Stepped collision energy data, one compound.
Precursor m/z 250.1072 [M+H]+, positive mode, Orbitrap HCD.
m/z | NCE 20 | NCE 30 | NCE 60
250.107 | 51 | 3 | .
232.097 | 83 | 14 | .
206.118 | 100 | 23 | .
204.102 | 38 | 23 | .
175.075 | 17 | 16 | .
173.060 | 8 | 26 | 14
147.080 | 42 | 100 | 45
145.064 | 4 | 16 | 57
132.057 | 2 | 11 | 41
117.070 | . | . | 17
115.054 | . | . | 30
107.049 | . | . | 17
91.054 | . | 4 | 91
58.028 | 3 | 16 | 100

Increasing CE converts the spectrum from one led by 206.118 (C12H16NO2+) to one led by 58.028 (C2H4NO+).
Assigned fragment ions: 232.097 C13H14NO3+; 206.118 C12H16NO2+; 204.102 C12H14NO2+; 175.075 C11H11O2+; 173.060 C11H9O2+; 147.080 C10H11O+; 145.064 C10H9O+; 132.057 C9H8O+
Formula: C13H15NO4
Output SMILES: COc1ccc(C2C(C(=O)O)CC(=O)N2C)cc1
Which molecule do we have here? 2-(4-methoxyphenyl)-1-methyl-5-oxopyrrolidine-3-carboxylic acid
